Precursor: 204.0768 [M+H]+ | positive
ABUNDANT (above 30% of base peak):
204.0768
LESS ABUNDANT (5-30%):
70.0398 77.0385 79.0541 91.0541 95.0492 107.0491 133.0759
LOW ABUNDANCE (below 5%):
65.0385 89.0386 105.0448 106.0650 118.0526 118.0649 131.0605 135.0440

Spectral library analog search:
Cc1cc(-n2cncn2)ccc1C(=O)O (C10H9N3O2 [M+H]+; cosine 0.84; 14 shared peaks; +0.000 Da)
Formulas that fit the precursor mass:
C10H9N3O2 (+0.2 ppm), C5H12F3N3S (-4.3 ppm), C5H10ClN7 (+4.4 ppm); 4 CHNOPSFCl formulas within 5 ppm
Which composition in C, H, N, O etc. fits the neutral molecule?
C10H9N3O2
Annotate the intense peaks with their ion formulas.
107.0491 C7H7O+; 95.0492 C6H7O+; 79.0541 C6H7+
Resolved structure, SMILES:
Cc1cc(C(=O)O)ccc1-n1cncn1
Instrument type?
Orbitrap ID-X
Energy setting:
stepped or merged NCE 20/45/60
